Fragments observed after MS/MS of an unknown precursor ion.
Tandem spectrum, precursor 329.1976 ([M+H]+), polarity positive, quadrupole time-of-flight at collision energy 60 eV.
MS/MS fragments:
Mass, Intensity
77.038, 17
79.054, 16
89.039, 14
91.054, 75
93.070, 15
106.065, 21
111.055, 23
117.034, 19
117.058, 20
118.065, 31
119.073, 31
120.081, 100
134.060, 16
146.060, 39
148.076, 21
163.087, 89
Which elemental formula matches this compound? C18H24N4O2. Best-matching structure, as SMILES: CCC(C)NC(=O)c1ccc(NCc2nnc(C3CC3)o2)c(C)c1.
